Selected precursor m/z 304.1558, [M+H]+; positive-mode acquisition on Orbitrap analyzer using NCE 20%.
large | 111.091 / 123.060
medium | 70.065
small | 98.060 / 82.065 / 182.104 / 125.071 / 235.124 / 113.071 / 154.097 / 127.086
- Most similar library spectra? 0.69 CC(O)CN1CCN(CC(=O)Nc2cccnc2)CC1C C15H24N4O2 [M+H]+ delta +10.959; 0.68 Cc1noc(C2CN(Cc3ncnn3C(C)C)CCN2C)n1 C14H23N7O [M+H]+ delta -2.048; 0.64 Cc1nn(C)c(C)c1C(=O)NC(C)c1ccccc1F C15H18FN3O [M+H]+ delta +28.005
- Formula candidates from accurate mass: C12H24F3NO2S (+1.8 ppm), C10H21N7O2S (+2.6 ppm), C11H23F2NO6 (-2.7 ppm), C15H18FN5O (-3.3 ppm), C7H20ClF2N9 (-4.3 ppm); 12 CHNOPSFCl formulas within 5 ppm
- What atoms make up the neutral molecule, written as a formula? C15H18FN5O
- What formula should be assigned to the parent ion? C15H19FN5O+
- Which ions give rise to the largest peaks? 123.060 C8H8F+, 111.091 C6H11N2+, 98.060 C5H8NO+, 82.065 C5H8N+, 70.065 C4H8N+
- Unsaturation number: 9
- Annotated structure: CC(NC(=O)C1CCNc2c1nnn2C)c1ccc(F)cc1
